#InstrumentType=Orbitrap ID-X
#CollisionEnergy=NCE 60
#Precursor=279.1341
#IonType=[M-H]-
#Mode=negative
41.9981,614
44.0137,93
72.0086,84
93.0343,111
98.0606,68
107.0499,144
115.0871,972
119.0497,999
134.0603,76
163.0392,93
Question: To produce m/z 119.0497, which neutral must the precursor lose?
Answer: C6H12N2O3
Question: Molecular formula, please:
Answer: C14H20N2O4
Question: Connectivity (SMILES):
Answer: C(Cc1ccc(O)cc1)(NC(=O)C(N)C(C)C)C(=O)O
Question: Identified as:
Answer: Val-Tyr
